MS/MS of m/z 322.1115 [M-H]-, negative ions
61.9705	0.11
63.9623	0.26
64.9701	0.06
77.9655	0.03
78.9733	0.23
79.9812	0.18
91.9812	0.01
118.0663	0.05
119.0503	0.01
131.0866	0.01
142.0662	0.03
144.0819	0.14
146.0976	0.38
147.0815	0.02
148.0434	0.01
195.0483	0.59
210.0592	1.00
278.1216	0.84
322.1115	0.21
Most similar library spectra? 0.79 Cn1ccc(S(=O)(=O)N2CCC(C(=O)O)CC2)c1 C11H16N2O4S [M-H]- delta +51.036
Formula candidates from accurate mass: C11H19ClF5N3 (0.0 ppm), C16H21NO4S (-1.1 ppm), C9H21N7O2S2 (-3.2 ppm), C15H19FN3O2P (-3.5 ppm), C7H20F3N7S2 (+4.4 ppm); 23 CHNOPSFCl formulas within 5 ppm
Top-ranked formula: C16H21NO4S
Main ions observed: 278.1216 C15H20NO2S-; 210.0592 C10H12NO2S-; 195.0483 C10H11O2S-; 79.9812 H2NO2S-; 78.9733 HNO2S-; 64.9701 HO2S-; 63.9623 O2S-; 61.9705 NOS-
Structure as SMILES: O=C(O)C1CCN(S(=O)(=O)c2ccc3c(c2)CCCC3)CC1
Instrument: Orbitrap ID-X, MSn scans merged into one pseudo-MS2
Energy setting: merged NCE 20/40/45/60
